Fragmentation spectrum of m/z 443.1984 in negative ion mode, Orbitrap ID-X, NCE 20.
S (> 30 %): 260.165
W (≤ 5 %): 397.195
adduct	[M+HCOO]-
formula	C23H27FN2O3
fragments	260.165 C16H22NO2-
groups	amide, carbamate, benzene ring, aryl fluoride
smiles	CCC(C(=O)NC1CCCC(OC(=O)Nc2ccc(F)cc2)C1)c1ccccc1
